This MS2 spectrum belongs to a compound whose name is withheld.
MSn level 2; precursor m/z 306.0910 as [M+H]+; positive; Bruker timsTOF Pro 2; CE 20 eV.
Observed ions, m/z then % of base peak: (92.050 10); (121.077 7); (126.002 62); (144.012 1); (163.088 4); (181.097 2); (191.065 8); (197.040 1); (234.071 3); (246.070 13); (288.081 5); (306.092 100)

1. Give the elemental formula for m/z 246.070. C12H12N3OS+
2. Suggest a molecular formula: C14H15N3O3S
3. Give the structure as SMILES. Cc1ncsc1C(=O)N(CCC(=O)O)Cc1cccnc1
